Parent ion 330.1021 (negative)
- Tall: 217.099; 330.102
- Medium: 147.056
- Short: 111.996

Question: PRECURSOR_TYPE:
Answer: [M-H]-
Question: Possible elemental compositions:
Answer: C17H18ClN3O2 (+1.9 ppm), C11H18F4N3O2P (+6.3 ppm), C10H15ClFN9O (+6.5 ppm); 59 CHNOPSFCl formulas within 10 ppm
Question: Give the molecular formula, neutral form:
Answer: C17H18ClN3O2
Question: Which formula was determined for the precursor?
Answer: C17H17ClN3O2-
Question: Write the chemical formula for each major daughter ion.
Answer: 217.099 C12H13N2O2-, 147.056 C8H7N2O-
Question: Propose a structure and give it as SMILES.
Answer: Cc1ccc(NC(=O)C(C)C)cc1NC(=O)c1ccncc1Cl
Question: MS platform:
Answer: Bruker timsTOF Pro 2
Question: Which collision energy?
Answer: 20/40/60 eV combined
Question: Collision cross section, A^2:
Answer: 182.7
